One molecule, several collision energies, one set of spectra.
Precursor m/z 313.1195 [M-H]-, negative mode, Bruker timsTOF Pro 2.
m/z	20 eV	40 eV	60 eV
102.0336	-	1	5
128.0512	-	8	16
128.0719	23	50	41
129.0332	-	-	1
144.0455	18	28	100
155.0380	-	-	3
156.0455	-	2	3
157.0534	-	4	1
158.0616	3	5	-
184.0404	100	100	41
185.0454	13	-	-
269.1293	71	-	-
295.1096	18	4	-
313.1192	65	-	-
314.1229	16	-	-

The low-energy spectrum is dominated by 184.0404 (C11H6NO2-), the high-energy spectrum by 144.0455 (C9H6NO-).
Top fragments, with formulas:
295.1096 C17H15N2O3-, 269.1293 C16H17N2O2-, 184.0404 C11H6NO2-, 144.0455 C9H6NO-, 128.0719 C6H10NO2-, 128.0512 C9H6N-
Empirical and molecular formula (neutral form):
C17H18N2O4
Structure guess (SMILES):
O=C(Cn1ccc(=O)c2ccccc21)N1CCCCC1C(=O)O
